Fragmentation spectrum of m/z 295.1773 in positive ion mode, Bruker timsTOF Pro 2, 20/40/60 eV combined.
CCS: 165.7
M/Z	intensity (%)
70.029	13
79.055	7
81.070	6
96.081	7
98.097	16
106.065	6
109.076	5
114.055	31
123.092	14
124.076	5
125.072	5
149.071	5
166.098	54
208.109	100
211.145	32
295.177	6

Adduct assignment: [M+H]+
Neutral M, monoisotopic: 294.1692
Which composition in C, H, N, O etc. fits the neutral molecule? C14H22N4O3
For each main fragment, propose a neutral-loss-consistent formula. 211.145 C11H19N2O2+, 208.109 C10H14N3O2+, 166.098 C8H12N3O+
In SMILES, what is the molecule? Cc1nc(C2CCCCCN2C(=O)N2CCOCC2)no1
Identity: 2-(5-methyl-1,2,4-oxadiazol-3-yl)-1-(morpholine-4-carbonyl)azepane
